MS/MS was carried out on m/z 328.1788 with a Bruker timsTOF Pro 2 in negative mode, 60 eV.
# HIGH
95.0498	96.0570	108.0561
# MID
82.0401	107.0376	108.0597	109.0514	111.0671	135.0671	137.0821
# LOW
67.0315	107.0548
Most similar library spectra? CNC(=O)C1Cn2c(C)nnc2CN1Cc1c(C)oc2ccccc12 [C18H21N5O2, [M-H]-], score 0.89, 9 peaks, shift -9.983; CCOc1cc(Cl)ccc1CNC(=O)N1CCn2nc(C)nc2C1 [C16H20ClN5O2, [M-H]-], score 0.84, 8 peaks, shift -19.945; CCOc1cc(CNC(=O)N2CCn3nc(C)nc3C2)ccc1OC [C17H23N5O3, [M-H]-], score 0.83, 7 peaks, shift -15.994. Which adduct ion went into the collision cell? [M-H]-. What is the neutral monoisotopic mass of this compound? 329.1852. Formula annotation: C17H23N5O2. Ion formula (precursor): C17H22N5O2-. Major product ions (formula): 135.0671 C6H7N4-, 109.0514 C4H5N4-, 108.0561 C5H6N3-, 107.0376 C4H3N4-, 82.0401 C3H4N3-. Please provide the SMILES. COc1cc(CCNC(=O)C2Cn3c(C)nnc3CN2)ccc1C.
